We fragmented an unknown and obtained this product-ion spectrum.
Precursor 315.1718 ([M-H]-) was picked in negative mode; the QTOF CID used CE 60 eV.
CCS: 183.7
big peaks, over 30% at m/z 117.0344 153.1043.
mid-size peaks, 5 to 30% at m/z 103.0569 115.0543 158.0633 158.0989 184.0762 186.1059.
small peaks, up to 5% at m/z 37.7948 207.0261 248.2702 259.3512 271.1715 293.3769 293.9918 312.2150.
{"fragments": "184.0762 C12H10NO-, 158.0989 C11H12N-, 153.1043 C8H13N2O-, 117.0344 C8H5O-, 103.0569 C8H7-", "formula": "C18H24N2O3", "rdbe": "8", "smiles": "CC1CCN(C(=O)N2CCC(c3ccccc3C(=O)O)CC2)C1"}
